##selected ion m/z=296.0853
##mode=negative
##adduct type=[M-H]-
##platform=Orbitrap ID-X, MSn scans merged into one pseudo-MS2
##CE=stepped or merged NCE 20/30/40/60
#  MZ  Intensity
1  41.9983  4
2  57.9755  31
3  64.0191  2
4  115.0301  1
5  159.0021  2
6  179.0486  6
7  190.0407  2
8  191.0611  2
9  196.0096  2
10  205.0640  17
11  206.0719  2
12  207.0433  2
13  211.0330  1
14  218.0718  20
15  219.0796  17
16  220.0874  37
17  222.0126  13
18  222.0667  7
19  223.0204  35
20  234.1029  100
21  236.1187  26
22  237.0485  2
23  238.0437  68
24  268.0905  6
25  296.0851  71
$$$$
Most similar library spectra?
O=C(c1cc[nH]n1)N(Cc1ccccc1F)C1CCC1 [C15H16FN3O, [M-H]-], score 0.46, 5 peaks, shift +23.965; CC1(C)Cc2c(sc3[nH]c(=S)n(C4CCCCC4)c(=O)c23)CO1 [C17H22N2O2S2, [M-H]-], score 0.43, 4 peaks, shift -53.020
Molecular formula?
C16H15N3OS
Fragment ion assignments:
238.0437 C13H8N3S-; 234.1029 C15H12N3-; 223.0204 C12H5N3S-; 220.0874 C14H10N3-; 57.9755 CNS-
Putative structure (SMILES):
Cn1c(C#N)ccc1-c1ccc2c(c1)C(C)(C)OC(=S)N2
Identify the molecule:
Tanaproget
